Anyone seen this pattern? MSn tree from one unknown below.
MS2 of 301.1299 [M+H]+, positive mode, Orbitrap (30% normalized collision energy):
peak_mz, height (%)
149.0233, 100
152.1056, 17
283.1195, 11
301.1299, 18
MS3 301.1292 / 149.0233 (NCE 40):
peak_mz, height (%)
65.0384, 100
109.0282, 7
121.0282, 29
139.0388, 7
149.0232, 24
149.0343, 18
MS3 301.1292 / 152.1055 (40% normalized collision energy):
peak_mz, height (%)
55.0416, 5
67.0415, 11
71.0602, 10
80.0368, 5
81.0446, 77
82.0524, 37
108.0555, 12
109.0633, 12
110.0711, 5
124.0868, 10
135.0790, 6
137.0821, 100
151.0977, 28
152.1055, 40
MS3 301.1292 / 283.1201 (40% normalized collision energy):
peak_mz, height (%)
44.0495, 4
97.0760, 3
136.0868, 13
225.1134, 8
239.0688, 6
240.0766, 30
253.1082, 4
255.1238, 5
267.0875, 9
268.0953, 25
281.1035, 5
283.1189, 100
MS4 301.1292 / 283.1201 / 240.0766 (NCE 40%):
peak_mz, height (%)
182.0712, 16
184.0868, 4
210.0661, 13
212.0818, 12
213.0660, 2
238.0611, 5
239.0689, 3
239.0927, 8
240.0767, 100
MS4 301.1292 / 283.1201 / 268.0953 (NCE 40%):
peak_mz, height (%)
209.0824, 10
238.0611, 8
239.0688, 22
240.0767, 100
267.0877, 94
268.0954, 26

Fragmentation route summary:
C15H17N4O3+, minus C7H12N4 gives C8H5O3+
C15H17N4O3+, minus C8H5O3 gives C7H12N4+
C15H17N4O3+, minus H2O gives C15H15N4O2+, minus C2H5N gives C13H10N3O2+
C15H17N4O3+, minus H2O gives C15H15N4O2+, minus CH3 gives C14H12N4O2+
1. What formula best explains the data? C15H16N4O3
2. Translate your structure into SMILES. CN(C)c1nccc(CNC(=O)c2ccc3c(c2)OCO3)n1
